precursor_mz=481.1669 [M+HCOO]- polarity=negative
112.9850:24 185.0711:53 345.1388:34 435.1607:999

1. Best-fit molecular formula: C22H24N6O2S
2. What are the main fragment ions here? 435.1607 C22H23N6O2S-
3. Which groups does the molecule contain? amide; benzene ring; indole; piperidine; pyrimidine
4. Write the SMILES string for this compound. C1CCN(c2nn3c(C(=O)NCCc4c[nH]c5ccccc45)cc(=O)nc3s2)CC1C
5. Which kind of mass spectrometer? Orbitrap ID-X
6. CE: 15% (normalized)
